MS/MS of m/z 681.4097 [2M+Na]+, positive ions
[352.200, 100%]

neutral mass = 329.2103
formula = C19H27N3O2
fragments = 352.200 C19H27N3NaO2+
instrument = Bruker timsTOF Pro 2
collision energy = 20 eV
ccs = 278.1
